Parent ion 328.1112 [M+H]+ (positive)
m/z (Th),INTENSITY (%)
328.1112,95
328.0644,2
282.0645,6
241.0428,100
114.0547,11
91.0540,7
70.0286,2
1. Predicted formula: C17H17N3O2S
2. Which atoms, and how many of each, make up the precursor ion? C17H18N3O2S+
3. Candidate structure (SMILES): Cc1nn(-c2ccccc2)c2sc(C(=O)N3CCOCC3)cc12
4. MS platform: Orbitrap ID-X
5. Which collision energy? NCE 20%
